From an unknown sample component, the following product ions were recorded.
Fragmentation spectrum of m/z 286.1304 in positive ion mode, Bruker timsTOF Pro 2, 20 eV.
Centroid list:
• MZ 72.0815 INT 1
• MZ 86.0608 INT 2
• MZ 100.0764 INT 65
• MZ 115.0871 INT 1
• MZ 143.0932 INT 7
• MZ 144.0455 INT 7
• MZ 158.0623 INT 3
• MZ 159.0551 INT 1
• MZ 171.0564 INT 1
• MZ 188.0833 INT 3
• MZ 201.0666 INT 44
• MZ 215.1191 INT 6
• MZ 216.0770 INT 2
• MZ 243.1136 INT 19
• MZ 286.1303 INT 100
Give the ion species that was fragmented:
[M+H]+
What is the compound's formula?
C14H15N5O2
Structure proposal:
CC(C)NC(=O)Cn1nnc(-c2cc3ccccc3o2)n1
